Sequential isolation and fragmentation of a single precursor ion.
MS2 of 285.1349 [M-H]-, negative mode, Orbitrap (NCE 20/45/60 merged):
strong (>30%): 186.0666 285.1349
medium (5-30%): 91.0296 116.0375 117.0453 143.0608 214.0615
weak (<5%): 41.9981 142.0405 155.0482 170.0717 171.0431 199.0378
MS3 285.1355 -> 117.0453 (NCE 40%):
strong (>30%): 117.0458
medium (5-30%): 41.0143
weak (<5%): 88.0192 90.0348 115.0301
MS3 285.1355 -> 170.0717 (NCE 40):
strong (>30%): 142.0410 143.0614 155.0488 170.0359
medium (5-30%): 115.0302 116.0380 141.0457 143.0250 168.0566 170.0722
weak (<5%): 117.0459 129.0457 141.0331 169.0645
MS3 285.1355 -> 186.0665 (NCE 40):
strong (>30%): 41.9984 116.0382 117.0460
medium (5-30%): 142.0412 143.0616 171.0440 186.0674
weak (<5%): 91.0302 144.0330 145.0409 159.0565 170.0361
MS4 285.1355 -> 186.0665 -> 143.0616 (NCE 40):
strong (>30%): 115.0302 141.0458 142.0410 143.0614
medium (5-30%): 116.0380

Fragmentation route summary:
C15H17N4O2- -(C8H12N2O2)-> C7H5N2-
C15H17N4O2- -(C5H9NO2)-> C10H8N3-
C15H17N4O2- -(C5H9NO)-> C10H8N3O- -(CHNO)-> C9H7N2-
1. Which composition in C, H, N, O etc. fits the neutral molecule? C15H18N4O2
2. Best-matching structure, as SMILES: CC(NC(=O)c1ccc2cn[nH]c2c1)C(=O)N1CCCC1
3. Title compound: N-[1-oxo-1-(pyrrolidin-1-yl)propan-2-yl]-1H-indazole-6-carboxamide
